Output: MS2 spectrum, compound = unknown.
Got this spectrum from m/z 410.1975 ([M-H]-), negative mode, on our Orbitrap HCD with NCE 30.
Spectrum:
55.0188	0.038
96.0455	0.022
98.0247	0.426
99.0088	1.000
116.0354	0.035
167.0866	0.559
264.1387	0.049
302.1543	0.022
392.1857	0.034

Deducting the [M-H]- adduct from the precursor gives 410.1975 + 1.0073 = 411.2048 Da.
Candidates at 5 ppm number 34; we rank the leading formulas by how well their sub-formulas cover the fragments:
C24H29NO5 +0.5 ppm, 100%
C17H29N7O3S -1.2 ppm, 100%
C18H30N5O4P +3.0 ppm, 100%
C17H26FN7O4 +4.2 ppm, 100%
Equal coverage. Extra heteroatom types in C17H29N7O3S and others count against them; C24H29NO5 stands (+0.5 ppm, RDBE 11).
Interpretation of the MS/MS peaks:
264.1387 C18H18NO-, loss of C6H10O4
167.0866 C13H11-, loss of C11H17NO5
99.0088 C4H3O3-, loss of C20H25NO2
98.0247 C4H4NO2-, loss of C20H24O3
55.0188 C3H3O-, loss of C21H25NO4
Rough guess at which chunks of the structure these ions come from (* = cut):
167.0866 *Cc1ccc(-c2ccccc2)cc1
99.0088 *C(=O)CCC(=O)O
98.0247 *NC(=O)CCC(*)=O
Superclass/class: Benzene and substituted derivatives / Biphenyls and derivatives
This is Sacubitril (C24H29NO5): CCOC(=O)C(C)CC(Cc1ccc(-c2ccccc2)cc1)NC(=O)CCC(=O)O
